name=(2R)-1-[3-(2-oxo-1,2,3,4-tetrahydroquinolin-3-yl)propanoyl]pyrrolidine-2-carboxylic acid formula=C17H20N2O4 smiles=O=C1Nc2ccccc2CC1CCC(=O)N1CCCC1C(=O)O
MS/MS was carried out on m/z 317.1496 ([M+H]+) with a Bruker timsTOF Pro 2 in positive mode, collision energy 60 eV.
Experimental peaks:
* {132.0469, 100}
* {104.0502, 92}
* {130.0644, 43}
* {129.0584, 40}
CCS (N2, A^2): 171.9
